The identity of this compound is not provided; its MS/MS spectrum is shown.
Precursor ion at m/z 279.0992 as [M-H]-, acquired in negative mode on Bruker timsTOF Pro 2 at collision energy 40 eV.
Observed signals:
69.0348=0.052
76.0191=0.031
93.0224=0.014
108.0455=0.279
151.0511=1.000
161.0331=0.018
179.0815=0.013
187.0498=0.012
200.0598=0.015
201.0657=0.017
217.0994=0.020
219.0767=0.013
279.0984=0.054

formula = C13H16N2O5
smiles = COc1ccc(C(=O)N2CCC(O)(C(=O)O)CC2)cn1
name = 4-hydroxy-1-(6-methoxypyridine-3-carbonyl)piperidine-4-carboxylic acid
